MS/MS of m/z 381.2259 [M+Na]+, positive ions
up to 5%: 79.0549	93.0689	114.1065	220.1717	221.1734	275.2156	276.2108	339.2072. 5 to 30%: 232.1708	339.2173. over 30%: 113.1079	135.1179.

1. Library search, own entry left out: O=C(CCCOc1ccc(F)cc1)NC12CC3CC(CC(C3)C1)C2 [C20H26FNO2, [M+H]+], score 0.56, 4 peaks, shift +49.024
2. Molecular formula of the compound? C20H30N4O2
3. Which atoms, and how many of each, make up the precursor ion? C20H30N4NaO2+
4. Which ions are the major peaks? 339.2173 C20H27N4O+; 275.2156 C17H27N2O+; 232.1708 C15H22NO+; 135.1179 C10H15+; 113.1079 C6H13N2+
5. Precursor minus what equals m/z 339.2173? H3NaO
6. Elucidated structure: Cc1nc(CN2CCCN(C(=O)C3C4CC5CC(C4)CC3C5)CC2)no1
7. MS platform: Bruker timsTOF Pro 2
8. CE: 40 eV
9. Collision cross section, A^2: 194.6
